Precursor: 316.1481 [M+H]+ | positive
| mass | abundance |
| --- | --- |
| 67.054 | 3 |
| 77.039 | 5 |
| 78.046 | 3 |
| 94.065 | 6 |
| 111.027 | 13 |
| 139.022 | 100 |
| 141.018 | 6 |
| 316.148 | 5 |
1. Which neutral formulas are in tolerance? C17H21N3OS (+0.9 ppm), C9H20ClF2N7O (+7.1 ppm), C11H21ClF3N5 (-9.3 ppm); 35 CHNOPSFCl formulas within 10 ppm
2. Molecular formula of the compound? C17H21N3OS
3. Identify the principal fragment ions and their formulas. 139.022 C7H7OS+; 111.027 C6H7S+; 94.065 C6H8N+; 77.039 C6H5+
4. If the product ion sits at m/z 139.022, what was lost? C10H15N3
5. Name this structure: 1-(2,5-dimethylthiophene-3-carbonyl)-4-[(pyridin-3-yl)methyl]piperazine
6. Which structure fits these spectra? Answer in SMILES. c1c(C)sc(C)c1C(=O)N1CCN(Cc2cccnc2)CC1
7. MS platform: Bruker timsTOF Pro 2
8. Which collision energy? stepped 20/40/60 eV
9. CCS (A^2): 180.6
